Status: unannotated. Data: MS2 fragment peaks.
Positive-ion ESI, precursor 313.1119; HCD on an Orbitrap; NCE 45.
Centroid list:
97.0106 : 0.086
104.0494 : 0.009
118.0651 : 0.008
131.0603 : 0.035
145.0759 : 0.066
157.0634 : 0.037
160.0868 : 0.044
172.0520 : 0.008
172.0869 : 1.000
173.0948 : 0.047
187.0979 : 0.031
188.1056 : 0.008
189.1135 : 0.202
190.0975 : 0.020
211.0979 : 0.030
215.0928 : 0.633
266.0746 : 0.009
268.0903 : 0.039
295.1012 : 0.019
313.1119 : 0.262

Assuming [M+H]+, what neutral mass results? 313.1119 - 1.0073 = 312.1046 Da.
Exam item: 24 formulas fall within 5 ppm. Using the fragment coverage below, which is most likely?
C16H16N4OS +0.5 ppm, 100%
C8H18ClFN8S -0.5 ppm, 93%
C13H17FN4O2S -3.2 ppm, 96%
Fragments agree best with C16H16N4OS, which has 11 rings plus double bonds and a +0.5 ppm error.
Annotated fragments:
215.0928 C11H11N4O+, loss of C5H6S
189.1135 C10H13N4+, loss of C6H4OS
173.0948 C10H11N3+, loss of C6H6NOS
172.0869 C10H10N3+, loss of C6H7NOS
97.0106 C5H5S+, loss of C11H12N4O
Record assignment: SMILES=O=C(Cc1ccsc1)NCc1cncc(-c2cnn(C)c2)c1; formula=C16H16N4OS
